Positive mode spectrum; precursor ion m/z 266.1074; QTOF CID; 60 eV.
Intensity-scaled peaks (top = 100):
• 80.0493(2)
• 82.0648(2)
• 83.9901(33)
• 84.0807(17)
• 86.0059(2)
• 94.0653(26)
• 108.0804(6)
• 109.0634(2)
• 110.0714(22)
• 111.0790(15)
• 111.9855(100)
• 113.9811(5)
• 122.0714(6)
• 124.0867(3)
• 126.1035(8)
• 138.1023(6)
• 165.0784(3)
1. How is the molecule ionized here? [M+H]+
2. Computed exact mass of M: 265.0997
3. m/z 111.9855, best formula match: C4H2NOS+
4. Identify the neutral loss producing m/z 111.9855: C7H14N4
5. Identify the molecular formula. C11H15N5OS
6. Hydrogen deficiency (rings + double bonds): 7
7. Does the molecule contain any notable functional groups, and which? amide, thiazole
8. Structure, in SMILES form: CC(C)c1nnc(CNC(=O)c2cscn2)n1C
